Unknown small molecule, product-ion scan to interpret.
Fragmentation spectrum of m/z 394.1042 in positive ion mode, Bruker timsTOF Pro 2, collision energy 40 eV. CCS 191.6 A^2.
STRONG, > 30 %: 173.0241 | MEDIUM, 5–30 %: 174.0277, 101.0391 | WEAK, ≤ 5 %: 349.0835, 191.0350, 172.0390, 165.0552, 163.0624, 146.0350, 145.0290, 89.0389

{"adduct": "[M+H]+", "formula": "C20H15N3O6", "rdbe": "15", "groups": "amide; methoxy; benzene ring", "smiles": "O(C)c1ccc(-c2nonc2NC(=O)c2cc3ccccc3oc2=O)cc1OC"}
